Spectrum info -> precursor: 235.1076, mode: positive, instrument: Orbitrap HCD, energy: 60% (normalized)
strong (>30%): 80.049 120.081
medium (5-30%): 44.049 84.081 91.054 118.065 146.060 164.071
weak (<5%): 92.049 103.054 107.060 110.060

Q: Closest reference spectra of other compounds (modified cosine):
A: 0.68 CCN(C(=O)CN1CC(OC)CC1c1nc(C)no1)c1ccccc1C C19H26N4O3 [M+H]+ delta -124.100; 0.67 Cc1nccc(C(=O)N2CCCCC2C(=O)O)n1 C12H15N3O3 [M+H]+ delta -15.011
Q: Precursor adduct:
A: [M+H]+
Q: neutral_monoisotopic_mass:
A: 234.1004
Q: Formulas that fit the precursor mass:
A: C10H16F2N2S (+0.4 ppm), C12H14N2O3 (-0.5 ppm), C7H15ClN6O (+3.1 ppm), C6H15N6O2P (+3.9 ppm)
Q: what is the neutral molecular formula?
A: C12H14N2O3
Q: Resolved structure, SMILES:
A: CCN1C(=O)CC(C(=O)O)C1c1cccnc1
